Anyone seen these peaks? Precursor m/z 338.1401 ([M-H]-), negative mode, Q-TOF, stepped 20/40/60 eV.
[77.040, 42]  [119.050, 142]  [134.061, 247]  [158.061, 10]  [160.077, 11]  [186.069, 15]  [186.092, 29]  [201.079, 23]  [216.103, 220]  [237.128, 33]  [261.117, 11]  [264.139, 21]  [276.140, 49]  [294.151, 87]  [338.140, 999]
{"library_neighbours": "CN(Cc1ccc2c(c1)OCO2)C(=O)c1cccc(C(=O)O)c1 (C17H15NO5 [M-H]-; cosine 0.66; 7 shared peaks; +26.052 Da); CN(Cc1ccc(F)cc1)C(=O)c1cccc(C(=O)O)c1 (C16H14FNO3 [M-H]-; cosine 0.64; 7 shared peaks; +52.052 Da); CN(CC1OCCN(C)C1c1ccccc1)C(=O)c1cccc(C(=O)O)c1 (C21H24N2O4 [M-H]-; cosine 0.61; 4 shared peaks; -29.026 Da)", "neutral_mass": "339.1471", "formula": "C20H21NO4", "smiles": "COc1cccc(C2CC(N(C)C(=O)c3ccc(C(=O)O)cc3)C2)c1", "name": "4-{methyl[(1r,3r)-3-(3-methoxyphenyl)cyclobutyl]carbamoyl}benzoic acid"}
